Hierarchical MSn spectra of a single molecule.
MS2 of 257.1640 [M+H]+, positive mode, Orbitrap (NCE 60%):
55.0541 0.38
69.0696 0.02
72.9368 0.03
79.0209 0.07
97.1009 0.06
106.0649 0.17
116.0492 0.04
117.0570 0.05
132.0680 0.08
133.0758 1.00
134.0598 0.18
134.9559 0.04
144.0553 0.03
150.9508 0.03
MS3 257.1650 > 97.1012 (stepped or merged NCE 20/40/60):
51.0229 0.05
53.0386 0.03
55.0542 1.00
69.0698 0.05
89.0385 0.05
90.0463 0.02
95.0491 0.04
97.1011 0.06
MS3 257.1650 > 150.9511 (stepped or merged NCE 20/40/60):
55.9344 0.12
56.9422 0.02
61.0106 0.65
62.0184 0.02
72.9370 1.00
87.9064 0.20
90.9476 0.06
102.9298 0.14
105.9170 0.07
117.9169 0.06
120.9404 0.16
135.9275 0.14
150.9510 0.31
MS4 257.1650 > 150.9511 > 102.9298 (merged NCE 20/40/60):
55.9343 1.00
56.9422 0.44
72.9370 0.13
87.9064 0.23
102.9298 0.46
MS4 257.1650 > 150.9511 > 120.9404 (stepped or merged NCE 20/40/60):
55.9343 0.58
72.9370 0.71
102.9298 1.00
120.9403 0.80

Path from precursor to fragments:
C16H21N2O+ -(C9H8N2O)-> C7H13+
Identify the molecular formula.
C16H20N2O
Assigned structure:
O=C(CC1CCCCC1)Nc1cccc2[nH]ccc12
